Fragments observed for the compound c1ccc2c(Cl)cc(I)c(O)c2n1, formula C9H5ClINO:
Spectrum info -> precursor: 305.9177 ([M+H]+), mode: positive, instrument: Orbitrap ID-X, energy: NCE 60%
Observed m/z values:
| m/z | rel. int. |
|---|---|
| 179.0133 | 32 |
| 151.0182 | 100 |
| 116.0495 | 2 |
